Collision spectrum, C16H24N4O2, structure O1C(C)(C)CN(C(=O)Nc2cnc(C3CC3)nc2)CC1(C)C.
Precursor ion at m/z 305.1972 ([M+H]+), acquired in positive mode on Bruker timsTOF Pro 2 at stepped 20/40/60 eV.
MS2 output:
STRONG (>30%): 162.0667 [C8H8N3O+]	305.1976 [C16H25N4O2+]
MEDIUM (5-30%): 126.1282 [C8H16N+]	134.0352 [C6H4N3O+]	144.1386 [C8H18NO+]
WEAK (<5%): 79.0297 [C4H3N2+]	106.0409 [C5H4N3+]	107.0244 [C5H3N2O+]	107.0608 [C6H7N2+]	135.0448 [C8H7O2+]
